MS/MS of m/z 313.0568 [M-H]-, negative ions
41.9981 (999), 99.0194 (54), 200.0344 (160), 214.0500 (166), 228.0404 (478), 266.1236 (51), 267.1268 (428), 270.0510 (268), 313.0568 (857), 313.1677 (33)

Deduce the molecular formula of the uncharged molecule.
C14H10N4O5
What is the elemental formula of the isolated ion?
C14H9N4O5-
For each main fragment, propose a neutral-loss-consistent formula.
270.0510 C13H8N3O4-; 228.0404 C11H6N3O3-; 41.9981 CNO-
Superclass/class:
Organoheterocyclic compounds > Azolidines > Imidazolidines
Which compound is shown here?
dantrolene
Annotation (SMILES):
O=C1CN(N=Cc2ccc(-c3ccc([N+](=O)[O-])cc3)o2)C(=O)N1
Which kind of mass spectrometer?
Orbitrap ID-X
CE:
20% (normalized)
